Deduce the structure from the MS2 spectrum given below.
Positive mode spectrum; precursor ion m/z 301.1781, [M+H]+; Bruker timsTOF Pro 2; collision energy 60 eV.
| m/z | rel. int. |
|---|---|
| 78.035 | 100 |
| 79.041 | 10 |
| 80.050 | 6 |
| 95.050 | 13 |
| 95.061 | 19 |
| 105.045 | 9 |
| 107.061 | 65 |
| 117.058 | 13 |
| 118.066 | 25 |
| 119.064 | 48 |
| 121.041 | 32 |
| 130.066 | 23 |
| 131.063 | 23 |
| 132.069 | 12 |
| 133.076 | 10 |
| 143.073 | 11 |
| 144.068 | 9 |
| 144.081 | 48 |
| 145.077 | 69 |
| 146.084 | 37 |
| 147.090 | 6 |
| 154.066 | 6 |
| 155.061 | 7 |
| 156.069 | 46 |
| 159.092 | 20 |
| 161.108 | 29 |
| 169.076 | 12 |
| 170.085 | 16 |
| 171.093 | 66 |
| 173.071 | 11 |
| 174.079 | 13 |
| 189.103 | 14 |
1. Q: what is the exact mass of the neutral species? 300.1699
2. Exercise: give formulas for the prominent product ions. 171.093 C11H11N2+; 145.077 C9H9N2+; 78.035 C5H4N+
3. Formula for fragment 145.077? C9H9N2+
4. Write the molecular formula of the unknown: C15H20N6O
5. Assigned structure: CC1CN(c2ccccn2)CC1C(=O)N(C)Cc1nnc[nH]1
